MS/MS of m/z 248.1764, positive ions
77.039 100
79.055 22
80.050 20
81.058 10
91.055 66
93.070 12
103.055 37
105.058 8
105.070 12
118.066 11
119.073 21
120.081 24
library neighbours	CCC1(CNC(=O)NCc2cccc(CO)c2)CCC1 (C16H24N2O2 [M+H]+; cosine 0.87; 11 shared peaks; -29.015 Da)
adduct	[M+H]+
formula	C14H21N3O
precursor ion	C14H22N3O+
fragments	120.081 C8H10N+, 119.073 C8H9N+, 105.070 C8H9+, 103.055 C8H7+, 91.055 C7H7+, 80.050 C5H6N+, 79.055 C6H7+, 77.039 C6H5+
smiles	NCc1cccc(CN2CCCC(C(N)=O)C2)c1
instrument	Bruker timsTOF Pro 2
collision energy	60 eV
